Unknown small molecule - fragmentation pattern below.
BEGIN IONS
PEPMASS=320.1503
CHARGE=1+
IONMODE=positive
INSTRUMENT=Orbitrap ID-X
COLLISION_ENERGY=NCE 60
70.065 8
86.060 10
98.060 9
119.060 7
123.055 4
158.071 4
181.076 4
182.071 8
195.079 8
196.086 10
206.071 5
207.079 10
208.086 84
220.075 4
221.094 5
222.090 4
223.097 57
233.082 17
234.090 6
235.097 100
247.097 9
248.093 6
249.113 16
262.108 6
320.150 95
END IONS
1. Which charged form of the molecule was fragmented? [M+H]+
2. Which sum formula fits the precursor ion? C18H18N5O+
3. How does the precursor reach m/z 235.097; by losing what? C4H7NO
4. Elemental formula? C18H17N5O
5. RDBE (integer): 13
6. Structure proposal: c1ccc2nc3c(C#N)c(C)cc(N=CN4CCOCC4)n3c2c1
